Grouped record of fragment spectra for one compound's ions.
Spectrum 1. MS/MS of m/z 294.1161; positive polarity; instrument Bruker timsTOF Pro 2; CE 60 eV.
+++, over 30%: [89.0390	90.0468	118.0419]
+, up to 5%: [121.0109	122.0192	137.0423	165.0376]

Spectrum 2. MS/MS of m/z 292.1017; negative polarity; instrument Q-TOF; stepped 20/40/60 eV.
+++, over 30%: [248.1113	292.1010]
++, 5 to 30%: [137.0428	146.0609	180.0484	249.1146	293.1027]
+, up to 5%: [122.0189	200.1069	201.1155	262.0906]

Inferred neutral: 293.1088 from 294.1161 as [M+H]+; 293.1090 from 292.1017 as [M-H]-
{"formula": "C15H19NO3S", "fragments": "from the [M+H]+ precursor, 137.0423 C8H9S+, 122.0192 C7H6S+, 118.0419 C8H6O+, 90.0468 C7H6+, 89.0390 C7H5+", "smiles": "CSCc1ccc(C(=O)N2CCC(C)(C(=O)O)C2)cc1"}
